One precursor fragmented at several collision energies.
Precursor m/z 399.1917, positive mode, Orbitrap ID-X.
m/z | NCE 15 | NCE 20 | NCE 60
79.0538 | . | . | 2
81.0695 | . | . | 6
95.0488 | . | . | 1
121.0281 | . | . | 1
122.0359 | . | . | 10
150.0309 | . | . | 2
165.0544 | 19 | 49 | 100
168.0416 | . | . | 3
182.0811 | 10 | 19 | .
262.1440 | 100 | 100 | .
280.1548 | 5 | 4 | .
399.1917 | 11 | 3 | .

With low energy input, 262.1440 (C15H20NO3+) is the prominent product ion; with high energy input, 165.0544 (C9H9O3+) is.
{"adduct": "[M+H]+", "fragments": "262.1440 C15H20NO3+, 182.0811 C9H12NO3+, 165.0544 C9H9O3+", "formula": "C22H26N2O5", "smiles": "COc1cccc(C(=O)NC2CCCC(OC(=O)Nc3ccccc3)C2)c1OC"}
